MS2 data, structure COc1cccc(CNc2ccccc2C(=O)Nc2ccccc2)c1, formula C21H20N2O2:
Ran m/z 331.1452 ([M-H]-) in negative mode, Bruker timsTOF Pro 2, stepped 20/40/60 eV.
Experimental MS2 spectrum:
331.146 75
238.088 100
223.064 17
210.091 3
209.072 8
196.075 5
194.062 3
118.029 2
92.051 38
77.040 4
CCS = 179.8
